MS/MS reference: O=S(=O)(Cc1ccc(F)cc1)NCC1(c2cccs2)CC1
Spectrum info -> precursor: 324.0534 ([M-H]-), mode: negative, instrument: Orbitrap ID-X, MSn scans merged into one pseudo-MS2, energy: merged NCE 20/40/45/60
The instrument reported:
- 324.053 (100)
- 63.962 (50)
- 64.970 (34)
- 150.038 (31)
- 91.981 (22)
- 124.035 (8)
- 215.008 (7)
- 109.012 (4)
- 120.999 (2)
